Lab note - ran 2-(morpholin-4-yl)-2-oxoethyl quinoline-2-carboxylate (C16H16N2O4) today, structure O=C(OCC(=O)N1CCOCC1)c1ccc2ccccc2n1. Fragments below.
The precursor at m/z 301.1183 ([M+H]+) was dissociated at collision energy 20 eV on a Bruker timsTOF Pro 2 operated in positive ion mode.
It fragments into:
MINOR, below 5%: 86.060 186.055 243.113. INTERMEDIATE, 5-30%: 100.076 128.071 214.051. DOMINANT, above 30% of base peak: 128.050 156.045 301.119.
